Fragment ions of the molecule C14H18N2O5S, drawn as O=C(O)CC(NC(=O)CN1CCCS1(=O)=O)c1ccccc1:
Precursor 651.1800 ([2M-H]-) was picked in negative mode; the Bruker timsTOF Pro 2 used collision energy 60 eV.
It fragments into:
# s (30-100%)
164.072 [C9H10NO2-]; 177.034 [C5H9N2O3S-]
# m (5-30%)
63.961 [O2S-]; 96.045 [C5H6NO-]; 113.071 [C5H9N2O-]
Collision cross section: 248.3
